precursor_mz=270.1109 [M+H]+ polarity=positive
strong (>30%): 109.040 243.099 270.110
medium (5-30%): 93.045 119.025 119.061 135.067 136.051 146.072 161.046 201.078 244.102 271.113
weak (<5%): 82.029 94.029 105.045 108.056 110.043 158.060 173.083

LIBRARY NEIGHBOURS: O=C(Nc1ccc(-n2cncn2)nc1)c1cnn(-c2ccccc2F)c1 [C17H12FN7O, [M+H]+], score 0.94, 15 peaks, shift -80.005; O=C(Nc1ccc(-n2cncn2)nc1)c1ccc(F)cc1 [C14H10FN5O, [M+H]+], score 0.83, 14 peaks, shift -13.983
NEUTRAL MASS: 269.1025
CANDIDATE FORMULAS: C11H24ClNS2 (-0.9 ppm), C12H11N7O (+4.1 ppm), C11H15N3O5 (+9.1 ppm); 27 CHNOPSFCl formulas within 10 ppm
FORMULA: C12H11N7O
FRAGMENTS: 201.078 C10H9N4O+, 119.025 C6H3N2O+, 109.040 C5H5N2O+, 108.056 C5H6N3+, 105.045 C6H5N2+, 94.029 C5H4NO+, 93.045 C5H5N2+
GROUPS: amide, pyridine, pyrazole
SMILES: N(C(=O)c1cnn(C)c1)c1ccc(-n2cncn2)nc1
INSTRUMENT: Bruker timsTOF Pro 2
COLLISION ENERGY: 20/40/60 eV combined
CCS: 170.0
